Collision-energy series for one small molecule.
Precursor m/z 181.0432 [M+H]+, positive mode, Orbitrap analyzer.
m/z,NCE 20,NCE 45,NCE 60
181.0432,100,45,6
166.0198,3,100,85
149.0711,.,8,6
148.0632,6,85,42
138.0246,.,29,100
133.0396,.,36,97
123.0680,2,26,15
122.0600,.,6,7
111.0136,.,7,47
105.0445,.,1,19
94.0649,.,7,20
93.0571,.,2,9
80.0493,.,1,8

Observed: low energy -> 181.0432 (C8H9N2OS+) base peak; high energy -> 138.0246 (C6H6N2S+) base peak.
1. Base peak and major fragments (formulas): 166.0198 C7H6N2OS+; 138.0246 C6H6N2S+
2. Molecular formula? C8H8N2OS
3. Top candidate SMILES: COc1ccc2[nH]c(=S)[nH]c2c1
